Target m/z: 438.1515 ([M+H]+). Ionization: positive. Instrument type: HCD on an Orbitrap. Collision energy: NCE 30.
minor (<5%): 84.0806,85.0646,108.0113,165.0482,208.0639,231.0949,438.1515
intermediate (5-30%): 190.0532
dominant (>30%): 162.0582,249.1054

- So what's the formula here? C20H27N3O4S2
- Annotated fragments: 249.1054 C13H17N2OS+; 190.0532 C7H12NO3S+; 162.0582 C6H12NO2S+; 108.0113 C2H6NO2S+
- Diagnostic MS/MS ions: 84.0806 = tetrahydropyridinium (piperidine type)
- Identify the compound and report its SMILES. Cc1cccc2sc(N(CC3CCCO3)C(=O)C3CCN(S(C)(=O)=O)CC3)nc12
